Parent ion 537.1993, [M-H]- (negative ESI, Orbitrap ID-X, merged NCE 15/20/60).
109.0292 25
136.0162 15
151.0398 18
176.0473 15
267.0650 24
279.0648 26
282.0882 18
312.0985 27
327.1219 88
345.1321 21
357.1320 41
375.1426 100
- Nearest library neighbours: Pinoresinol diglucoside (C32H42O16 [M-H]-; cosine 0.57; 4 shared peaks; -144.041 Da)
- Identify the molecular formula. C26H34O12
- Peak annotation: 375.1426 C20H23O7-; 357.1320 C20H21O6-; 345.1321 C19H21O6-; 327.1219 C19H19O5-; 312.0985 C18H16O5-; 282.0882 C17H14O4-; 151.0398 C8H7O3-; 109.0292 C6H5O2-
- Chemical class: Lignans, neolignans and related compounds / Lignan glycosides
- What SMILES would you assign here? c1(O)ccc(C(O)C2COC(c3ccc(OC4OC(CO)C(O)C(O)C4O)c(OC)c3)C2CO)cc1OC
- State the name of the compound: challenge-125
